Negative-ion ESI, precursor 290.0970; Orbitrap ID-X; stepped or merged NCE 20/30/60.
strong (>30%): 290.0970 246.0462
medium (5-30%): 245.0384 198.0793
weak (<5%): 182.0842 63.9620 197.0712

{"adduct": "[M-H]-", "candidate_formulas": "C14H17N3O2S (+0.4 ppm), C10H20ClF2NO4 (-2.1 ppm), C9H20F3N3S2 (-2.7 ppm), C11H18FN3O3S (-3.5 ppm); 18 CHNOPSFCl formulas within 5 ppm", "formula": "C14H17N3O2S", "neutral_losses": "C2H7N (dimethylamine or ethylamine) to 245.0384", "groups": "sulfonamide, benzene ring, pyridine", "smiles": "c1cc(S(=O)(=O)N(C)C)cnc1NCc1ccccc1"}
